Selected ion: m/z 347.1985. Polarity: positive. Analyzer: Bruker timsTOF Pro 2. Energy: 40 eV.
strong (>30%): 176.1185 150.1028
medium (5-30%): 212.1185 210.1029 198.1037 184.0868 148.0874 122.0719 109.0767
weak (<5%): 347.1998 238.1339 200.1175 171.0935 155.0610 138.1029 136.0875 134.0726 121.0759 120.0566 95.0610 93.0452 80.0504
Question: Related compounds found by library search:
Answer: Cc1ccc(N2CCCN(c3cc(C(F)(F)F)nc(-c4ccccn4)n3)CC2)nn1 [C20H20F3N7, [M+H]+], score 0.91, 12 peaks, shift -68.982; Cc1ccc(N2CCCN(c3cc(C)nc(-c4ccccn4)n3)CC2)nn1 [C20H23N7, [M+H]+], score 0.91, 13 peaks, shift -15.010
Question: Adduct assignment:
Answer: [M+H]+
Question: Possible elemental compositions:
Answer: C22H25F3 (+1.1 ppm), C20H22N6 (+1.8 ppm), C12H23F5N6 (+2.3 ppm), C17H26N6S (-7.9 ppm); 39 CHNOPSFCl formulas within 10 ppm
Question: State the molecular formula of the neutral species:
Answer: C20H22N6
Question: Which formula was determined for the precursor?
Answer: C20H23N6+
Question: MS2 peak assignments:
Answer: 212.1185 C13H14N3+; 176.1185 C10H14N3+; 150.1028 C8H12N3+
Question: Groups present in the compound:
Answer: benzene ring; pyrimidine
Question: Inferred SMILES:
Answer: Cc1ccc(N2CCCN(c3ccnc(-c4ccccc4)n3)CC2)nn1
Question: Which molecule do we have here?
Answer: 1-(6-methylpyridazin-3-yl)-4-(2-phenylpyrimidin-4-yl)-1,4-diazepane
